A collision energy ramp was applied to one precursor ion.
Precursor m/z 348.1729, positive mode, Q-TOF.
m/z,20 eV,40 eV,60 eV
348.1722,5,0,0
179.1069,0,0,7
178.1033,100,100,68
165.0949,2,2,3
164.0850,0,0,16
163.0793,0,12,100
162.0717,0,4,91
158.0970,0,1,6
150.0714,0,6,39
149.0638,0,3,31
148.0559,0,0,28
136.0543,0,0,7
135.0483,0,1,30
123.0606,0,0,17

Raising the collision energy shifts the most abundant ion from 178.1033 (C11H13FN+) to 163.0793 (C10H10FN+).
Adduct	[M+H]+
Fragments	178.1033 C11H13FN+, 163.0793 C10H10FN+, 162.0717 C10H9FN+, 150.0714 C9H9FN+, 149.0638 C9H8FN+, 148.0559 C9H7FN+, 135.0483 C8H6FN+, 123.0606 C8H8F+
Formula	C18H22FN3O3
Smiles	COC1(c2nnc(CN3CCCc4ccc(F)c(C)c43)o2)CCOC1
